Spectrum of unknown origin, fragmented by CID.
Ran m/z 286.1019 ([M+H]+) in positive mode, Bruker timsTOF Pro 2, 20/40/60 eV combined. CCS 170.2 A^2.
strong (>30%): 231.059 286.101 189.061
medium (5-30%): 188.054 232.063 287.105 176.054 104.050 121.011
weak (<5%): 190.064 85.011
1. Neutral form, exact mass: 285.0936
2. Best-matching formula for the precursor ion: C15H16N3OS+
3. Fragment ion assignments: 231.059 C12H11N2OS+, 189.061 C11H11NS+, 188.054 C11H10NS+, 176.054 C10H10NS+
4. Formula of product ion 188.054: C11H10NS+
5. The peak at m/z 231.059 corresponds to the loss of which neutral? C3H5N
6. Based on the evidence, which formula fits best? C15H15N3OS
7. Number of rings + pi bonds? 10
8. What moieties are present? urea, benzene ring, thiazole, alkyne
9. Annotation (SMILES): C#CCNC(=O)NCc1sc(-c2ccccc2)nc1C
